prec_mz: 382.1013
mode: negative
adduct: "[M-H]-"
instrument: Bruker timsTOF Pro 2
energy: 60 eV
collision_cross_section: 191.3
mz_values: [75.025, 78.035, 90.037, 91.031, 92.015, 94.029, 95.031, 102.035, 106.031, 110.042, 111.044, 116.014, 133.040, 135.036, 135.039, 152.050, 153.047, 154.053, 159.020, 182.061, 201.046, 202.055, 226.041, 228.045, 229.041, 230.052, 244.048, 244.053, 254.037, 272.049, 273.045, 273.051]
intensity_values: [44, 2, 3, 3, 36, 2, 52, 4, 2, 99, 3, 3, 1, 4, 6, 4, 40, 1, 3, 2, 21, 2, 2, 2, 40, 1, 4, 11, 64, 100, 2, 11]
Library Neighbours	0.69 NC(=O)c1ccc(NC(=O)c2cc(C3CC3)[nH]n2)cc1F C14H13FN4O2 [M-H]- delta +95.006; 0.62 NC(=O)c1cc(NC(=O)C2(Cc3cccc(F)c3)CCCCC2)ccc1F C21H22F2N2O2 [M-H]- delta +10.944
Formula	C20H15F2N3O3
Fragments	272.049 C13H7FN3O3-; 254.037 C13H5FN3O2-; 244.053 C12H7FN3O2-; 153.047 C7H6FN2O-; 152.050 C11H6N-; 135.036 C7H4FN2-; 110.042 C6H5FN-; 102.035 C7H4N-
Smiles	NC(=O)c1ccc(NC(=O)c2cccnc2OCc2ccccc2F)cc1F
